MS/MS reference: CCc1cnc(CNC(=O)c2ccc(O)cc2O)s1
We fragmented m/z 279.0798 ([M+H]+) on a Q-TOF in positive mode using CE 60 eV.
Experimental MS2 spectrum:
	[65.039, 9.7]
	[68.998, 9.7]
	[81.034, 100.0]
	[82.066, 2.5]
	[97.011, 3.2]
	[99.026, 39.0]
	[109.029, 17.1]
	[126.038, 28.4]
	[137.024, 75.9]
CCS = 163.3
